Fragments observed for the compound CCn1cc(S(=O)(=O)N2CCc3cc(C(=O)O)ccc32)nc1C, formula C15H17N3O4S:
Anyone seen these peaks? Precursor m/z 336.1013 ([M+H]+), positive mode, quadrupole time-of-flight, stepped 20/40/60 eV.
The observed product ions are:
**Large (over 30%)** 118.0657, 146.0607, 162.0557, 163.0635, 336.1026
**Medium (5 to 30%)** 91.0546, 144.0451, 292.1122, 318.0913
**Small (up to 5%)** 111.0922, 115.0329, 116.0499, 117.0576, 157.0437, 173.0386, 175.0544
